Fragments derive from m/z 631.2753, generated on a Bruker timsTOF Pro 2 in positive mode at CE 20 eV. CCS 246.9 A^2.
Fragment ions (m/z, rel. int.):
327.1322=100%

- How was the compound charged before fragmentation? [2M+Na]+
- Neutral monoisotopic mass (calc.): 304.1423
- Formula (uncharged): C16H20N2O4
- Main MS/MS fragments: 327.1322 C16H20N2NaO4+
